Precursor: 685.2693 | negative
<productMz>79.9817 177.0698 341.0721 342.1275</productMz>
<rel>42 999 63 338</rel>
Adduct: [2M-H]-. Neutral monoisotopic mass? 343.1366. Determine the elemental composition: C15H22FN3O3S. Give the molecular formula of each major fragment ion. 177.0698 C6H13N2O2S-; 79.9817 H2NO2S-. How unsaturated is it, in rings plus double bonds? 6. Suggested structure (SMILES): C1CC(CS(N)(=O)=O)CCN1C(=O)NCCc1cccc(F)c1. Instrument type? Bruker timsTOF Pro 2. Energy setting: 40 eV. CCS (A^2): 256.3.
